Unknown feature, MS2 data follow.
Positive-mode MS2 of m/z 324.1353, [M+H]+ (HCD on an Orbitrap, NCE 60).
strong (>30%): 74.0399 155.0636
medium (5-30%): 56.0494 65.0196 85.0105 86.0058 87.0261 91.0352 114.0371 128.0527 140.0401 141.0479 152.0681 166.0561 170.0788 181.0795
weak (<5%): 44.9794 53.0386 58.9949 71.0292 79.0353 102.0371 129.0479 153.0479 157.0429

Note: [M+H]+ assumed; M = 324.1353 - 1.0073 = 323.1280 Da.
Considering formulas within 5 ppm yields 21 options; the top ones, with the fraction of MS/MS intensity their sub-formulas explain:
C13H20F3N3OS +0.3 ppm, 100%
C11H17N9OS +1.1 ppm, 81%
C16H19F2N3S +3.9 ppm, 85%
C9H22N7O2PS -4.0 ppm, 81%
The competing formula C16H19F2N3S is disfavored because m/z 152.0681, explained by C13H20F3N3OS as C6H9F3N+, is not a subformula ion of it.
Chosen: C13H20F3N3OS. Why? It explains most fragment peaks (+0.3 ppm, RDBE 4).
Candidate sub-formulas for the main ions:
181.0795 C9H13N2S+, loss of C4H8F3NO
170.0788 C6H11F3NO+, loss of C7H10N2S
166.0561 C8H10N2S+, loss of C5H11F3NO
155.0636 C7H11N2S+, loss of C6H10F3NO
152.0681 C6H9F3N+, loss of C7H12N2OS
141.0479 C6H9N2S+, loss of C7H12F3NO
140.0401 C6H8N2S+, loss of C7H13F3NO
91.0352 C4H5F2+, loss of C9H16FN3OS
56.0494 C3H6N+, loss of C10H15F3N2OS
Parts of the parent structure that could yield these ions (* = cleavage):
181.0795 *CCN(CC*)c1ncc(CC)s1
ID: CCc1cnc(N2CCN(CC(C)(O)C(F)(F)F)CC2)s1  FORMULA: C13H20F3N3OS
